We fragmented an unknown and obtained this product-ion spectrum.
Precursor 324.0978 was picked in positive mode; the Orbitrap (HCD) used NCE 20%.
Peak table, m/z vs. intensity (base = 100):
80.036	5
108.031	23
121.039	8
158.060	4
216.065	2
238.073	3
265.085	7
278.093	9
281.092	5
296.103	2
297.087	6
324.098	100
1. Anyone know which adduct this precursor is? [M+H]+
2. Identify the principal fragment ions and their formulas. 278.093 C16H12N3O2+; 158.060 C10H8NO+; 108.031 C5H4N2O+; 80.036 C4H4N2+
3. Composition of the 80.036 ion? C4H4N2+
4. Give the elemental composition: C17H13N3O4
5. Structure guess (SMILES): O=C(O)COc1ccc(NC(=O)c2ccnnc2)c2ccccc12
